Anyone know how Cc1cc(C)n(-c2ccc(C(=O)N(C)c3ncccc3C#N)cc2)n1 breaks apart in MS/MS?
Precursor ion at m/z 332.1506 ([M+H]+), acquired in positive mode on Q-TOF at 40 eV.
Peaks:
- 30-100%: 199.087
- 5-30%: 103.030; 130.066; 160.051; 171.092; 172.099; 212.119
- 0-5%: 103.055; 128.062; 132.069; 144.081; 156.069; 170.085; 196.087; 197.095; 332.151
CCS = 182.9
